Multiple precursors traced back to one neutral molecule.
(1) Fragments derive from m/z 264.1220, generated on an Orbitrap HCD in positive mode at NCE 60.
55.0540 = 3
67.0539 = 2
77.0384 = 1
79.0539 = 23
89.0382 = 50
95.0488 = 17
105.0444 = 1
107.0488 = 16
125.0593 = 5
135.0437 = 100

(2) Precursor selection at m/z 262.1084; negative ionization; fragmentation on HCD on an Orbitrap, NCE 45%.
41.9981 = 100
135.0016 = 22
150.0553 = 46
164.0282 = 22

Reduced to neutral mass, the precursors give 263.1147 from 264.1220 as [M+H]+, 263.1157 from 262.1084 as [M-H]-.
FORMULA: C14H17NO4
FRAGMENTS: from the [M-H]- precursor, 41.9981 CNO-
SMILES: O=C(NCC1(C(=O)O)CCC1)c1ccc(CO)cc1
